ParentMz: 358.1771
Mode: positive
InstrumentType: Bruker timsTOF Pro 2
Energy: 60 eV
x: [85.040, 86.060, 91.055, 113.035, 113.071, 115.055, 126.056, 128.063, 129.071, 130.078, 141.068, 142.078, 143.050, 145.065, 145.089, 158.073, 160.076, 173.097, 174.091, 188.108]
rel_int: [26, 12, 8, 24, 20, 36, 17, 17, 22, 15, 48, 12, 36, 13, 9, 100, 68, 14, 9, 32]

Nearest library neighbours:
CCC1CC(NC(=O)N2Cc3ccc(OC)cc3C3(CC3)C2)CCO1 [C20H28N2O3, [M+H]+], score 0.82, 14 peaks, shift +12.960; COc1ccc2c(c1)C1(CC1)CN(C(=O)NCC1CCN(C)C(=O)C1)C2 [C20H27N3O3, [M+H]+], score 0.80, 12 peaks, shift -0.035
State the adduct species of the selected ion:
[M+H]+
Neutral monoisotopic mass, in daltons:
357.1689
Formula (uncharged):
C19H23N3O4
MS2 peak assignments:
188.108 C12H14NO+; 160.076 C10H10NO+; 143.050 C10H7O+; 129.071 C10H9+; 115.055 C9H7+; 113.071 C5H9N2O+; 113.035 C4H5N2O2+; 85.040 C3H5N2O+
Going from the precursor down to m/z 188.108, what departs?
C7H10N2O3
Present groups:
amide, imide, methoxy, urea, benzene ring
What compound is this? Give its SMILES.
COc1ccc2c(c1)C1(CC1)CN(C(=O)CCCN1C(=O)CNC1=O)C2
